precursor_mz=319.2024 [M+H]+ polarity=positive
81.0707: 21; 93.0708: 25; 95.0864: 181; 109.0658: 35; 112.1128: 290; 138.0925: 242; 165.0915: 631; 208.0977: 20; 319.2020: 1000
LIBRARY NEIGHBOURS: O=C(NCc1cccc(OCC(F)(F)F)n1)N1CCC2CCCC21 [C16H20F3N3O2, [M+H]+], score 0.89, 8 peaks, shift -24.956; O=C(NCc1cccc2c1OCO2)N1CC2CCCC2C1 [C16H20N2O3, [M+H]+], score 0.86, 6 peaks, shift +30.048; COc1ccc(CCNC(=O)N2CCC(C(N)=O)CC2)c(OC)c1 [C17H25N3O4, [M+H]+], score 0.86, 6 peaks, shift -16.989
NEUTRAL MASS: 318.1943
FORMULA: C18H26N2O3
PRECURSOR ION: C18H27N2O3+
GROUPS: methoxy; urea; benzene ring; pyrrolidine
SMILES: COc1ccc(CCNC(=O)N2CCC3(CCC3)C2)c(OC)c1
INSTRUMENT: Bruker timsTOF Pro 2
COLLISION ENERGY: 20 eV
CCS: 179.1
